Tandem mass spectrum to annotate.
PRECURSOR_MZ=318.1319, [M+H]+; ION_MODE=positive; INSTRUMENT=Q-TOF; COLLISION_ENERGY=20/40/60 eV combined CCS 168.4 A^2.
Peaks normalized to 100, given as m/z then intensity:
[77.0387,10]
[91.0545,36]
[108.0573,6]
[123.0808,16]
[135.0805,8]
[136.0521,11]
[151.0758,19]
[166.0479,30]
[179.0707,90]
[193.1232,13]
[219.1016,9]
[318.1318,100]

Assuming [M+H]+, what neutral mass results? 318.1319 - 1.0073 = 317.1246 Da.
Formula: C15H18F3NO3, +2.4 ppm, RDBE 6 (one of 46 candidates at 10 ppm).
Main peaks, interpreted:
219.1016 C13H15O3+, loss of C2H4F3N
179.0707 C10H11O3+, loss of C5H8F3N
166.0479 C6H7F3NO+, loss of C9H12O2
151.0758 C9H11O2+, loss of C6H8F3NO
136.0521 C8H8O2+, loss of C7H11F3NO
135.0805 C9H11O+, loss of C6H8F3NO2
123.0808 C8H11O+, loss of C7H8F3NO2
91.0545 C7H7+, loss of C8H12F3NO3
77.0387 C6H5+, loss of C9H14F3NO3; phenyl
Pieces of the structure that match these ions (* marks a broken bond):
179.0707 *C(=O)c1cc(OC)c(C)c(OC)c1
166.0479 *C(=O)N(CC=C)CC(F)(F)F
151.0758 *c1cc(OC)c(C)c(OC)c1
Everything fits 3,5-dimethoxy-4-methyl-N-(prop-2-en-1-yl)-N-(2,2,2-trifluoroethyl)benzamide, C15H18F3NO3, SMILES C=CCN(CC(F)(F)F)C(=O)c1cc(OC)c(C)c(OC)c1.
